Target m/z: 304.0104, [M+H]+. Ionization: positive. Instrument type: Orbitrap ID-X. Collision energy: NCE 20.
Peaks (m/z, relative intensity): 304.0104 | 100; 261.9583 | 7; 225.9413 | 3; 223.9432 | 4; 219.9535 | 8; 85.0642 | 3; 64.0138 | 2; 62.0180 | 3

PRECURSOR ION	C10H15BrN3OS+
FORMULA	C10H14BrN3OS
SMILES	CSc1ncc(Br)c(NCC2CCCO2)n1
